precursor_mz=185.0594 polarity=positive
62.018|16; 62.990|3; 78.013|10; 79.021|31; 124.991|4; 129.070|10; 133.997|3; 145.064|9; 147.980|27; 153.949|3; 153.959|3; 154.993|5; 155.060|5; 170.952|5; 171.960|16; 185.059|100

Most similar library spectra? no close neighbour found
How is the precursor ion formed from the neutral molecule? [M+H-H2O]+
Which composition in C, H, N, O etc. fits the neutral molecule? C12H10O3
Fragment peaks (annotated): 145.064 C10H9O+; 129.070 C10H9+
What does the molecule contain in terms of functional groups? carboxylic acid; methoxy; benzene ring
What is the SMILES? COc1cc2ccccc2cc1C(=O)O
Common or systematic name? 3-Methoxy-2-naphthoic acid
Instrument: Orbitrap ID-X
Which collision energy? NCE 20%
